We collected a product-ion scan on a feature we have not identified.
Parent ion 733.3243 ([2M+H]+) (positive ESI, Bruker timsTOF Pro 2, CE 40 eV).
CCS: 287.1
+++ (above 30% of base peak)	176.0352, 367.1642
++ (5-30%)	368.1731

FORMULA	C21H22N2O4
GROUPS	amide; lactam; methoxy; benzene ring
SMILES	COc1ccc2c(c1)CC(C)N(C(=O)c1ccc3c(c1)OCC(=O)N3)C2C
